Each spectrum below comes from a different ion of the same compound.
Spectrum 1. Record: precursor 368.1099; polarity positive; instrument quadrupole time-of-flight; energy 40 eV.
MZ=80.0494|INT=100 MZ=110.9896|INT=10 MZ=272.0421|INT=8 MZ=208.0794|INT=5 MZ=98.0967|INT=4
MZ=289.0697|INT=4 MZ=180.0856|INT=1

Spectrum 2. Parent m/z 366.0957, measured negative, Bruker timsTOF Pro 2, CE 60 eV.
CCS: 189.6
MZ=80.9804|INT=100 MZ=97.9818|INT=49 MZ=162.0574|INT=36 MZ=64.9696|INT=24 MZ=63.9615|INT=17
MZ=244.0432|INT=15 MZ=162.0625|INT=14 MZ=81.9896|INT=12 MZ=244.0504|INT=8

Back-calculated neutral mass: 367.1026 from 368.1099 as [M+H]+, 367.1030 from 366.0957 as [M-H]-.
Which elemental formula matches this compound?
C16H21N3O3S2
Write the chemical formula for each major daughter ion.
from the [M+H]+ precursor, 272.0421 C11H14NO3S2+; 110.9896 C5H3OS+; 98.0967 C6H12N+; 80.0494 C5H6N+
Proposed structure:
CC1CCN(S(=O)(=O)c2ccc(C(=O)NCc3ccc[nH]3)s2)CC1
What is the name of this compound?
5-[(4-methylpiperidin-1-yl)sulfonyl]-N-[(1H-pyrrol-2-yl)methyl]thiophene-2-carboxamide
